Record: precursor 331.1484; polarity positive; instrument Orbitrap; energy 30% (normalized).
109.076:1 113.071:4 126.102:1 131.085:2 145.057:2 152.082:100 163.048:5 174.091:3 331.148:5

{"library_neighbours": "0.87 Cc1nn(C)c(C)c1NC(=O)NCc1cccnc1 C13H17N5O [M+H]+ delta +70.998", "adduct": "[M+H]+", "neutral_mass": "330.1416", "formula": "C13H17F3N6O", "fragments": "163.048 C6H6F3N2+, 152.082 C7H10N3O+", "groups": "urea; pyrazole; trifluoromethyl", "smiles": "CCc1nn(C)cc1NC(=O)NCc1cc(C(F)(F)F)nn1C", "name": "3-(3-ethyl-1-methyl-1H-pyrazol-4-yl)-1-{[1-methyl-3-(trifluoromethyl)-1H-pyrazol-5-yl]methyl}urea"}
